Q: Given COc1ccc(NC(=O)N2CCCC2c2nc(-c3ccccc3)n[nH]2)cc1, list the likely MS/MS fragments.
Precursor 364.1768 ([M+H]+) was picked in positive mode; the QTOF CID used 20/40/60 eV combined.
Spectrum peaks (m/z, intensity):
95.061 4 C5H7N2+
104.050 11 C7H6N+
119.061 6 C7H7N2+
146.072 86 C8H8N3+
159.080 6
184.087 4 C11H10N3+
185.095 8
196.088 8 C12H10N3+
198.103 63 C12H12N3+
215.130 100 C12H15N4+
241.110 70 C13H13N4O+
364.178 4 C20H22N5O2+
CCS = 192.1
